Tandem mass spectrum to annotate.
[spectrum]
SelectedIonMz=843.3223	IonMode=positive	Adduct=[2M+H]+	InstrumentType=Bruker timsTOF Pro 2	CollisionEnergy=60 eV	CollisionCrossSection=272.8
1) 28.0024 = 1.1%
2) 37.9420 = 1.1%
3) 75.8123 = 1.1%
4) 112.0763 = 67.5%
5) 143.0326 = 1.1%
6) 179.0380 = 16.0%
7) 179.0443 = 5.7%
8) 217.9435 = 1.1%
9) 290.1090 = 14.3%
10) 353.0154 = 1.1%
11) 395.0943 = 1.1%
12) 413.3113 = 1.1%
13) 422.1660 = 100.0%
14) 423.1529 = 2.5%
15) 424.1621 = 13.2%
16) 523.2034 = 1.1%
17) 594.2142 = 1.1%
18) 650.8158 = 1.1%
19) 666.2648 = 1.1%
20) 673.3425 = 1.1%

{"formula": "C22H23N5O2S", "smiles": "c1ccc(CCC(=O)N2CCC(C(=O)Nc3nnc(-c4ccccn4)s3)CC2)cc1"}
